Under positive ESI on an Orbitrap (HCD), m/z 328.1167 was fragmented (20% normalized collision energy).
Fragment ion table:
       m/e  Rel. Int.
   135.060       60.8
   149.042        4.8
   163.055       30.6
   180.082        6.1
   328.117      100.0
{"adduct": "[M+H-H2O]+", "formula": "C19H20FNO2S", "smiles": "C(=O)(NCC1(O)CCCc2sccc21)C1(c2ccc(F)cc2)CC1"}
